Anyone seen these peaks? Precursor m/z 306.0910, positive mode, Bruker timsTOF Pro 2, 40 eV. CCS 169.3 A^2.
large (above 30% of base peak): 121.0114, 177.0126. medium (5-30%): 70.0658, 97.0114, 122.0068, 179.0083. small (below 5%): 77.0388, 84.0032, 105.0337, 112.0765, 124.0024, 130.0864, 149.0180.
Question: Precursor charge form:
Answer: [M+H]+
Question: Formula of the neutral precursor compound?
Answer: C14H15N3O3S
Question: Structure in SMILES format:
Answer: C(CC(=O)O)N(C(=O)c1cc(-c2cccs2)[nH]n1)C1CC1
